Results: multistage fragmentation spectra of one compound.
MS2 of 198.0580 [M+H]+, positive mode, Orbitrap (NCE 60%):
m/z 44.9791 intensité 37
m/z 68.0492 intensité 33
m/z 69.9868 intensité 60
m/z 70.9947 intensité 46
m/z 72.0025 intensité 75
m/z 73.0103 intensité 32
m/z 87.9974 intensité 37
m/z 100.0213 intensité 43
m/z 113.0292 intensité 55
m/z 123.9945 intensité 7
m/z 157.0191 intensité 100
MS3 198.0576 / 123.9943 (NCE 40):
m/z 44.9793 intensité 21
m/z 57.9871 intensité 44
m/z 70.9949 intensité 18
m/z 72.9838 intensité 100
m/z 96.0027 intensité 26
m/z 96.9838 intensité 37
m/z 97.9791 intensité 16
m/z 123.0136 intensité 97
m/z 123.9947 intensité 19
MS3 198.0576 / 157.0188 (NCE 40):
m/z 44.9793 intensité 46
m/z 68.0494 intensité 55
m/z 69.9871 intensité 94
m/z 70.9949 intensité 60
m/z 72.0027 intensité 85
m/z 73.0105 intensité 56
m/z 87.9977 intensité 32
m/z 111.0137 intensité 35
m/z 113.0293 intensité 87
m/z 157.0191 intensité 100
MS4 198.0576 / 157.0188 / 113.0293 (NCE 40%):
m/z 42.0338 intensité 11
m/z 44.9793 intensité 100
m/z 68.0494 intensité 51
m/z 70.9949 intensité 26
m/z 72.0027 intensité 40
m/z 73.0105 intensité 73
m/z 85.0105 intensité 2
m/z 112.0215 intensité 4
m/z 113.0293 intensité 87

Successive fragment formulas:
C9H12NO2S+, minus C3H5 gives C6H7NO2S+, minus CO2 gives C5H7NS+
Best-fit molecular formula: C9H11NO2S
Proposed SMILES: Cc1nc(CC2CC2)sc1C(=O)O
Structure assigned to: 2-(cyclopropylmethyl)-4-methyl-1,3-thiazole-5-carboxylic acid
